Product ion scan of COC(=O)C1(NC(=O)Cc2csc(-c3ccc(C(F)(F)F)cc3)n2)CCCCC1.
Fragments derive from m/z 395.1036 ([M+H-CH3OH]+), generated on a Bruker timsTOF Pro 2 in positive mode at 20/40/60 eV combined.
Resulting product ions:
```
	72.990=65
	98.097=999 C6H12N+
	242.023=120
	244.015=45
	244.020=219
	270.010=67
	357.079=48
	367.096=147
	367.108=307 C18H18F3N2OS+
	369.101=40
```
CCS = 188.0
